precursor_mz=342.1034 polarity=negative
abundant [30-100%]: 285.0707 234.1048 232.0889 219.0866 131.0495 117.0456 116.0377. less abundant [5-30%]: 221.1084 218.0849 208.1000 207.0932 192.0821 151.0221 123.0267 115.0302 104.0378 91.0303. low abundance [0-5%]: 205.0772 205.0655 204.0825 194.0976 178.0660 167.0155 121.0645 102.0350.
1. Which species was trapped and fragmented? [M-H]-
2. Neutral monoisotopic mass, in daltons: 343.1103
3. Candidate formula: C16H17N5O2S
4. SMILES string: Cc1ccc(C)c(S(=O)(=O)Nc2cccc(-c3nnnn3C)c2)c1
5. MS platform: Bruker timsTOF Pro 2
6. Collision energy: 60 eV
7. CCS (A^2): 176.9
